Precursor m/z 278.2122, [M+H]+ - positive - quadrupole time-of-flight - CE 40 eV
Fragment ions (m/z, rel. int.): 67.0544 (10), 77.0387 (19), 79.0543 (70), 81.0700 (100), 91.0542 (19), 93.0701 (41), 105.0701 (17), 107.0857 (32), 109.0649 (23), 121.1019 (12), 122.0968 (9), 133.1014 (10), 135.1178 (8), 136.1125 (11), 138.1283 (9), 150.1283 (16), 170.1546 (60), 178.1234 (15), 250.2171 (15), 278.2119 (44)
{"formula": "C17H27NO2", "smiles": "O=C(C1CC1C1CC1)N1CCC2(CCC(O)CC2)CC1"}
